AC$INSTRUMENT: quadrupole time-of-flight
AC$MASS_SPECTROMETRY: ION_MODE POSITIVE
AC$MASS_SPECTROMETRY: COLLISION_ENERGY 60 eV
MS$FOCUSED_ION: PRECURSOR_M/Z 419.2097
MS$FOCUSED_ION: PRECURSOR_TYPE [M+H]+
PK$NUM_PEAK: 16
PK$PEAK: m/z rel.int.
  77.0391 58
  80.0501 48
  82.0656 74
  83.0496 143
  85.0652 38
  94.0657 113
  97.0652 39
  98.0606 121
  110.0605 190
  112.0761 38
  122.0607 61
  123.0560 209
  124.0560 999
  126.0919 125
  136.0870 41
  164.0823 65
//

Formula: C21H27FN4O4
Smiles: COC1(c2nc(C3CCOCC3)no2)CCN(CC(=O)Nc2ccccc2F)CC1
